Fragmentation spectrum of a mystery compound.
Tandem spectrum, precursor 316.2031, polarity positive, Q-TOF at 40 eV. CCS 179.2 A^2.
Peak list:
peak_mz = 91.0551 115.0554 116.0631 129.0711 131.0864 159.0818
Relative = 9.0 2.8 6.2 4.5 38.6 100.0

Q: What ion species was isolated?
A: [M+H]+
Q: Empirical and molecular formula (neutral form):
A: C18H25N3O2
Q: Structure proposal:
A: CNC(=O)NC1CCN(C(=O)c2ccc(C)c3c2CCC3)CC1
Q: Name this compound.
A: 3-methyl-1-[1-(7-methyl-2,3-dihydro-1H-indene-4-carbonyl)piperidin-4-yl]urea
